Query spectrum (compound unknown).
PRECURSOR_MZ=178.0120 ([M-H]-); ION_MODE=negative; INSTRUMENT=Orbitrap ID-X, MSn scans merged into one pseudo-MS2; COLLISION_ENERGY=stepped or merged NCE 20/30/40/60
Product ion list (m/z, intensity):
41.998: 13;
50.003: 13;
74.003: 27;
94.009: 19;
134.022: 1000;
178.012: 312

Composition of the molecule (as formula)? C6H4F3NO2
Structure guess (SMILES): O=C(O)c1ccc(C(F)(F)F)[nH]1
